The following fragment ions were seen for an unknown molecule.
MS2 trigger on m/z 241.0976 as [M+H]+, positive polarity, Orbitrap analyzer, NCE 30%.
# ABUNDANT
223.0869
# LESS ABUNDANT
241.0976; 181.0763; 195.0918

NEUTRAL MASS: 240.0899
PRECURSOR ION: C14H13N2O2+
NEUTRAL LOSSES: H2O (water) to 223.0869; CH2O2 (formic acid (or H2O + CO)) to 195.0918; C2H4O2 (acetic acid) to 181.0763
FORMULA: C14H12N2O2
RDBE: 10
GROUPS: carboxylic acid; benzene ring; pyridine; indole
SMILES: O=C(O)CCc1nccc2c1[nH]c1ccccc12
NAME: 3-(9H-pyrido(3,4-b)indol-1-yl)propanoic acid
